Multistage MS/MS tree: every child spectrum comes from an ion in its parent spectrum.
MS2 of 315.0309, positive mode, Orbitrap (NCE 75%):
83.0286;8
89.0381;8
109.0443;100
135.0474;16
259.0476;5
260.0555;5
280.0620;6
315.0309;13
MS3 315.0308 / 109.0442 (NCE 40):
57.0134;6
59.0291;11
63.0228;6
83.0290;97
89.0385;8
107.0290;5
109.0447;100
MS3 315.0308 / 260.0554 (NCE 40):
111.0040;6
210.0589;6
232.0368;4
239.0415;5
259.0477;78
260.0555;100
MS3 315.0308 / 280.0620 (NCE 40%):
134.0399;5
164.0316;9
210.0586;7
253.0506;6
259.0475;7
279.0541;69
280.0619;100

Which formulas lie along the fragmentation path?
C14H8ClF4N2+, minus ClFH gives C14H7F3N2+
C14H8ClF4N2+, minus Cl gives C14H8F4N2+
Q: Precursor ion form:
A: [M+H]+
Q: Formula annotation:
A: C14H7ClF4N2
Q: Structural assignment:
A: Fc1ccc(-c2cn3cc(C(F)(F)F)cc(Cl)c3n2)cc1
